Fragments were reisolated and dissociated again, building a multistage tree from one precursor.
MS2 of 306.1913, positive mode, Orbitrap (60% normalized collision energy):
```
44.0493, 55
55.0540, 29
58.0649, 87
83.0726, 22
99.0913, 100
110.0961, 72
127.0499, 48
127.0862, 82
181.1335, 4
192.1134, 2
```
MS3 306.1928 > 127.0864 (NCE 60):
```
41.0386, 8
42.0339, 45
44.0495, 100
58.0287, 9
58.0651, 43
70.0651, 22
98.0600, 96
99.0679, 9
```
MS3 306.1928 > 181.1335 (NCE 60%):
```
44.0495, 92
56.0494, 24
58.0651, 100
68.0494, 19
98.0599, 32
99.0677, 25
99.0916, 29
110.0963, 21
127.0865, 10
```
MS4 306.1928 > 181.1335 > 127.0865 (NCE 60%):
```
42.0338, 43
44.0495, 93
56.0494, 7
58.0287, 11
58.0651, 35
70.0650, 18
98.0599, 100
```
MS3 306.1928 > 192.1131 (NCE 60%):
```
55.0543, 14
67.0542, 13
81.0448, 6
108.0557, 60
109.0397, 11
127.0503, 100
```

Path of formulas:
C15H24N5O2+ -(C9H13N3O)-> C6H11N2O+
C15H24N5O2+ -(C5H7N3O)-> C10H17N2O+ -(C4H6)-> C6H11N2O+
C15H24N5O2+ -(C5H10N2O)-> C10H14N3O+
- Anyone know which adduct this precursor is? [M+H]+
- Molecular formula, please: C15H23N5O2
- Tentative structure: CN1CCC(N2CCC(NC(=O)c3cn(C)cn3)CC2)C1=O
